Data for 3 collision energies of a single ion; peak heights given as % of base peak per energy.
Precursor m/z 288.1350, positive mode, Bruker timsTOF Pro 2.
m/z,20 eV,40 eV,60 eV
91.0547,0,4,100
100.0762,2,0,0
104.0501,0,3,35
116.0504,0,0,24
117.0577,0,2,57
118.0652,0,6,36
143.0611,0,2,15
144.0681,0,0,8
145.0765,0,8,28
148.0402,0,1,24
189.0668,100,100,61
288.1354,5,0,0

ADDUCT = [M+H]+
FRAGMENTS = 189.0668 C10H9N2O2+; 145.0765 C9H9N2+; 143.0611 C9H7N2+
FORMULA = C15H17N3O3
SMILES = CC(=O)NCC(C)OC(=O)c1ccc(-n2ccnc2)cc1
